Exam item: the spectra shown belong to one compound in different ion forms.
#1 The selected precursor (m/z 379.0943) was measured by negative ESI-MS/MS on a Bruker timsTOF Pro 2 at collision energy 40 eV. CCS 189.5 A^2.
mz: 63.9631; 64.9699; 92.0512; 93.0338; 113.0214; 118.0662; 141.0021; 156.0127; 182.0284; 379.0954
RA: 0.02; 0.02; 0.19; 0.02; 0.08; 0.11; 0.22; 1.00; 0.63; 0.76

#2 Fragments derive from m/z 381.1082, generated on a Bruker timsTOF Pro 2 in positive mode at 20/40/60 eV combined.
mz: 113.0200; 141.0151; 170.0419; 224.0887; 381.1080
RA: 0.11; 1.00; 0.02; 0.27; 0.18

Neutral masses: 380.1016 from 379.0943 as [M-H]-; 380.1009 from 381.1082 as [M+H]+.
FORMULA	C18H18F2N2O3S
FRAGMENTS	from the [M-H]- precursor, 182.0284 C8H8NO2S-; 156.0127 C6H6NO2S-; 141.0021 C6H5O2S-; 113.0214 C6H3F2-
SMILES	O=C(c1ccc(F)cc1F)N1CCC(NS(=O)(=O)c2ccccc2)CC1
